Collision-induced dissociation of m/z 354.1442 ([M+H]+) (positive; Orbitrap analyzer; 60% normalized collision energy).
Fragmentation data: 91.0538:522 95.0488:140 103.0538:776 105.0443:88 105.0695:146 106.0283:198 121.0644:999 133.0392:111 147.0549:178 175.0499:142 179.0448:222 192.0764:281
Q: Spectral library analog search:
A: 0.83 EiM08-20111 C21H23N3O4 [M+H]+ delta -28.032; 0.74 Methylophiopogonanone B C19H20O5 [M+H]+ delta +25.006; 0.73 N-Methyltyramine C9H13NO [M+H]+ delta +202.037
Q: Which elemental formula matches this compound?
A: C19H19N3O4
Q: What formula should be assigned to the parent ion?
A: C19H20N3O4+
Q: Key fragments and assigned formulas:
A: 192.0764 C9H10N3O2+, 175.0499 C9H7N2O2+, 147.0549 C8H7N2O+, 133.0392 C7H5N2O+, 121.0644 C8H9O+, 105.0695 C8H9+, 103.0538 C8H7+, 91.0538 C7H7+
Q: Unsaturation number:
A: 12
Q: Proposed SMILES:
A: N(C(=O)c1cc(C)nc2onc(C)c12)C(Cc1ccccc1)C(=O)OC
